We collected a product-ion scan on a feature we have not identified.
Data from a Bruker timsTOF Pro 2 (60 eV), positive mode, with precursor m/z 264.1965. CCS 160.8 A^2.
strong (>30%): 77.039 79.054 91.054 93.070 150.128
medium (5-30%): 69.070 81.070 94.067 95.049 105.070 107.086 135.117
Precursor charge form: [M+H]+. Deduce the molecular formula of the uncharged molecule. C16H25NO2. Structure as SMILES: O=C(N1CC2CC3CC(C2)CC1C3)C1(O)CCCC1.
